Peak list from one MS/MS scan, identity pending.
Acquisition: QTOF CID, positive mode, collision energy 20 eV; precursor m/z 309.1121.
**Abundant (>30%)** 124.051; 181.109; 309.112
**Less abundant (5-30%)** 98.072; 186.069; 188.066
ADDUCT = [M+H]+
PRECURSOR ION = C14H18ClN4O2+
FORMULA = C14H17ClN4O2
NAME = 1-[2-(3-chlorophenoxy)propyl]-3-(1-methyl-1H-pyrazol-4-yl)urea
SMILES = CC(CNC(=O)Nc1cnn(C)c1)Oc1cccc(Cl)c1
